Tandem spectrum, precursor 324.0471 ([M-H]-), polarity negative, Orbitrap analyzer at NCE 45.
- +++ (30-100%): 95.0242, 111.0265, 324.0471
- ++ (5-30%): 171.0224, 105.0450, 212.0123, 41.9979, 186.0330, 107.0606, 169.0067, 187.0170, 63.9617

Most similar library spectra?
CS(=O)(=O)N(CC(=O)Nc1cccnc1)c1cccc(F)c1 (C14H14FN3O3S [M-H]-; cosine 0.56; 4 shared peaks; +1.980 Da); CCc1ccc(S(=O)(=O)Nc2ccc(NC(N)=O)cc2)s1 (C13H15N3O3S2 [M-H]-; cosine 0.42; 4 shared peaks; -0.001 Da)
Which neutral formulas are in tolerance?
C7H18Cl2FN5O2S (+0.5 ppm), C12H11N3O8 (-0.7 ppm), C10H19ClF3NOS2 (-1.5 ppm), C13H15N3O3S2 (-3.4 ppm), C13H12FN3O4S (+3.4 ppm); 41 CHNOPSFCl formulas within 5 ppm
Which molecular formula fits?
C13H15N3O3S2
Main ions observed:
212.0123 C7H6N3O3S-, 171.0224 C6H7N2O2S-, 111.0265 C6H7S-, 105.0450 C6H5N2-, 41.9979 CNO-
double_bond_equivalents:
8
Deduced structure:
c1sc(C)c(C)c1C(=O)NS(=O)(=O)c1cnc2n1CCC2
